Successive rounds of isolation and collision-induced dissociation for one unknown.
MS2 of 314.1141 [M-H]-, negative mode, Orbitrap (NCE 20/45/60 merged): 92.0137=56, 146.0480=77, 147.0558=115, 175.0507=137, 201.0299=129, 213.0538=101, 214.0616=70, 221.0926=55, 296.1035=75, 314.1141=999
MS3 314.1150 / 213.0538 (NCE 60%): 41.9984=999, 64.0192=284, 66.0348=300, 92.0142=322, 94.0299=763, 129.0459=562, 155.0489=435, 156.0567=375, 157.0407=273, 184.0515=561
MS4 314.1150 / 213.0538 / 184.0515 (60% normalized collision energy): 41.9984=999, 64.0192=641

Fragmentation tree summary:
C16H16N3O4-, minus C5H9O2 gives C11H7N3O2-, minus CHO gives C10H6N3O-
Assigned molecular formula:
C16H17N3O4
Q: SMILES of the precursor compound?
Cc1nc(-c2ccco2)[nH]c(=O)c1C(=O)N1CCC2CC2(O)C1
